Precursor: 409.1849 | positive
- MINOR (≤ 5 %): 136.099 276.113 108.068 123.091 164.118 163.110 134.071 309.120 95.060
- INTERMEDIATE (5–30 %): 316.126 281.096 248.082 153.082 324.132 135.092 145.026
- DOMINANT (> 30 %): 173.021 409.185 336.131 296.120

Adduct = [M+H]+
Formula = C20H23F3N4O2
Groups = amide, benzene ring, imidazole, trifluoromethyl
Smiles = c1ccc(C(F)(F)F)c(C(=O)N2CCc3nc(CNC(=O)CC)n(CC)c3C2)c1
Instrument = Orbitrap ID-X
Collision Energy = NCE 20/30/45/60 merged
